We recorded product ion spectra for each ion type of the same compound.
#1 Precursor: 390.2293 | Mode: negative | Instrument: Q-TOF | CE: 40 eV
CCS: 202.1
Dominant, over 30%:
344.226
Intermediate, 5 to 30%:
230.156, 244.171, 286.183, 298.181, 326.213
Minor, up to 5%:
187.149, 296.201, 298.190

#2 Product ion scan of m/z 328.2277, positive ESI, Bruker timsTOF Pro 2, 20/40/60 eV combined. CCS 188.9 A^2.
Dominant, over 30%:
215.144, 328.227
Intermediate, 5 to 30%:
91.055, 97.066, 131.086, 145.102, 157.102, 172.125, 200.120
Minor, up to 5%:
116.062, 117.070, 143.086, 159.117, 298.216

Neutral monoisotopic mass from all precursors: 345.2311 from 390.2293 as [M+HCOO]-; 345.2310 from 328.2277 as [M+H-H2O]+.
What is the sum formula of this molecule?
C21H31NO3
Peak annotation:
from the [M+H-H2O]+ precursor, 215.144 C15H19O+; 200.120 C14H16O+; 172.125 C13H16+; 145.102 C11H13+; 131.086 C10H11+
Annotated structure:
C1(O)(CNC(=O)c2ccc3c(c2)C(C)(C)CCC3(C)C)CCOCC1
